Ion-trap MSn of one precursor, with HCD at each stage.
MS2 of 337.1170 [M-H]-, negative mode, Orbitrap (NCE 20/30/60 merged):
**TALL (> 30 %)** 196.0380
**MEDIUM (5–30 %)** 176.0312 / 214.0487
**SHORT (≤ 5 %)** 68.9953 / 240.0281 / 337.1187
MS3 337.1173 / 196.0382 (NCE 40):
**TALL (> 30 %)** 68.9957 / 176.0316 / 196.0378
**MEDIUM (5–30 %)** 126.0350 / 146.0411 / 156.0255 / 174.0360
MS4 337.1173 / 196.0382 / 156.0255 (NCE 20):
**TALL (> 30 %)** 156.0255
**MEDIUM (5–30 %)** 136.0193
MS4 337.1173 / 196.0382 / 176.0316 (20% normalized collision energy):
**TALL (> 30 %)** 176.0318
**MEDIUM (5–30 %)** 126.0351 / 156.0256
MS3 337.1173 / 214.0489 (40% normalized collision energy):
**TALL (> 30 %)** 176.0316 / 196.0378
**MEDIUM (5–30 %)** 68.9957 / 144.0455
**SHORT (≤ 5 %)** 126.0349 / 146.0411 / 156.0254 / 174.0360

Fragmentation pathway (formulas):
C17H16F3N2O2-, minus C7H11NO2 gives C10H5F3N-, minus F2H2 gives C10H3FN-
C17H16F3N2O2-, minus C7H11NO2 gives C10H5F3N-, minus FH gives C10H4F2N-
Q: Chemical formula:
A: C17H17F3N2O2
Q: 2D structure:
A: O=C(NCC1CCCOC1)c1cnc2ccccc2c1C(F)(F)F
